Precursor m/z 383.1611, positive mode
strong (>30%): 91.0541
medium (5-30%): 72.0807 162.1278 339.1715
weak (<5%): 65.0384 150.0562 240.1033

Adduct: [M+H]+
Candidate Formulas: C18H23FN2O6 (-0.5 ppm), C17H29F2O3PS (-1.3 ppm), C13H24ClFN6O4 (+1.7 ppm); 54 CHNOPSFCl formulas within 5 ppm
Formula: C18H23FN2O6
Precursor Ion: C18H24FN2O6+
Neutral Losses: CO2 (carbon dioxide) to 339.1715
Diagnostic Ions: 91.0541 = benzyl/tropylium; 72.0807 = valine immonium
Groups: carboxylic acid; amide; ketone; carbamate; benzene ring
Smiles: CC(C)C(NC(=O)OCc1ccccc1)C(=O)NC(CC(=O)O)C(=O)CF
Instrument: Orbitrap ID-X
Collision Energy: stepped or merged NCE 15/20/60
